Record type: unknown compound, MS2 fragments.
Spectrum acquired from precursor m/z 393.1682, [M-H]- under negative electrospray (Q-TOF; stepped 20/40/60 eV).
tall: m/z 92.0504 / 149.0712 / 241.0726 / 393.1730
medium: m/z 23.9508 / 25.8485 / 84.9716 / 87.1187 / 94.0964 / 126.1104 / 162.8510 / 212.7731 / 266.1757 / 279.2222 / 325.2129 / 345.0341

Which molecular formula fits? C20H22N6O3
Inferred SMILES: CNC(=O)c1ccc(NC(=O)CCc2c(C)nc3c(C(N)=O)cnn3c2C)cc1
Compound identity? 5,7-dimethyl-6-(2-{[4-(methylcarbamoyl)phenyl]carbamoyl}ethyl)pyrazolo[1,5-a]pyrimidine-3-carboxamide
